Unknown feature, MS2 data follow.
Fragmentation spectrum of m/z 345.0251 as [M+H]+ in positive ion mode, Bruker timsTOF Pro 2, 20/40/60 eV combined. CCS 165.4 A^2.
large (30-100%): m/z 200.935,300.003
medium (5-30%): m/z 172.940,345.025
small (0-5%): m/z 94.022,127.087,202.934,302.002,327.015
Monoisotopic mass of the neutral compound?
344.0172
Deduce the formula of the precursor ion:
C13H15BrFN2O3+
Major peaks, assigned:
300.003 C12H12BrFNO2+; 200.935 C7H3BrFO+; 172.940 C6H3BrF+
Deduce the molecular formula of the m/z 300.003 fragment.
C12H12BrFNO2+
Neutral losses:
CH3NO (formamide (or NH3 + CO)) to 300.003
Which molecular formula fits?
C13H14BrFN2O3
RDB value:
7
Functional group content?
amide, alcohol, benzene ring, piperidine, aryl fluoride, aryl bromide
Report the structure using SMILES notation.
c1(F)cc(Br)ccc1C(=O)N1CCCC(O)(C(N)=O)C1
